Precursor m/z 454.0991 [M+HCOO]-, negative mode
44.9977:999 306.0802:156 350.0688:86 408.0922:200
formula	C19H18ClF2N3O3
precursor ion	C20H19ClF2N3O5-
neutral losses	CH2O2 (formic acid from the adduct) to 408.0922
class	Quinolines and derivatives / Quinoline carboxylic acids
name	Sitafloxacin
smiles	NC1CN(c2c(F)cc3c(=O)c(C(=O)O)cn(C4CC4F)c3c2Cl)CC12CC2
instrument	Orbitrap ID-X
collision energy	NCE 15
